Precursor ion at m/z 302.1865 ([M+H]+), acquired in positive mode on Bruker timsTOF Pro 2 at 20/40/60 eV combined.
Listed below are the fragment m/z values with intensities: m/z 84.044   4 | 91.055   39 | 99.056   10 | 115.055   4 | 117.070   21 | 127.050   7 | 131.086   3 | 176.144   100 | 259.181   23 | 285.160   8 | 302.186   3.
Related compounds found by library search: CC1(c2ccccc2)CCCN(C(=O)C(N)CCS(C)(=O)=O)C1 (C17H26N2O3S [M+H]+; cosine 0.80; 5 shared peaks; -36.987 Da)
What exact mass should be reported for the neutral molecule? 301.1790
Which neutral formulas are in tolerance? C8H25FN7O2P (+0.3 ppm), C17H23N3O2 (+0.7 ppm), C14H24FN3O3 (-3.1 ppm), C11H25F2N3O4 (-6.9 ppm); 15 CHNOPSFCl formulas within 10 ppm
Formula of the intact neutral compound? C17H23N3O2
Which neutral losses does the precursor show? H3N (ammonia) to 285.160, CHNO (isocyanic acid) to 259.181
Which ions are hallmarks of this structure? 91.055 = benzyl/tropylium
Identify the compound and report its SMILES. NC(=O)NC1(C(=O)N2CCCC2CCc2ccccc2)CC1
